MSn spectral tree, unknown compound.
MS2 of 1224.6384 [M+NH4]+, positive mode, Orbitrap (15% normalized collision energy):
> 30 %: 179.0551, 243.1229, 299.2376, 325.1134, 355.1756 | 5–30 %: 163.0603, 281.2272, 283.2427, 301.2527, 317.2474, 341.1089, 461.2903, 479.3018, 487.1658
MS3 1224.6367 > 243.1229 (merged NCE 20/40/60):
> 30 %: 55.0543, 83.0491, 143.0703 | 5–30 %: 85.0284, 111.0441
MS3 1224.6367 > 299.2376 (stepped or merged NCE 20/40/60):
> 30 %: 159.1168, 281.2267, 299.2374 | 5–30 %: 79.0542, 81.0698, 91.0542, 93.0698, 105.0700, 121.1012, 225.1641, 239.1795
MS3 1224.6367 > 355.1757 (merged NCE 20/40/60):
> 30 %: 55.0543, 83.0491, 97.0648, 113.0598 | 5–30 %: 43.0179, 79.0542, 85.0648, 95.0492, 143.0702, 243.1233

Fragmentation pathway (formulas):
C58H98NO26+ -(C46H79NO21)-> C12H19O5+
C58H98NO26+ -(C40H71NO19)-> C18H27O7+
MolecularFormula:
C58H94O26
So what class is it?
Steroidal glycosides
Origin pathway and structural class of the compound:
Terpenoids; Steroids; Pregnane steroids
Substance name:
Hoodigoside L
Annotation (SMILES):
CC=C(C)C(=O)OC1C(C)OC(OC2C(C)OC(OC3CCC4(C)C(=CCC5C4CCC4(C)C(C(C)OC6OC(COC7OC(COC8OC(CO)C(O)C(O)C8O)C(O)C(O)C7O)C(O)C(O)C6O)CCC54O)C3)CC2OC)C(O)C1OC
Producing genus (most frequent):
Hoodia
